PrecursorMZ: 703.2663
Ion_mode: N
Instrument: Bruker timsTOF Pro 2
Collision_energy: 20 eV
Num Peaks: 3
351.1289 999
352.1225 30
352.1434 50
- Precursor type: [2M-H]-
- What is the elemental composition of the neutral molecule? C19H20N4OS
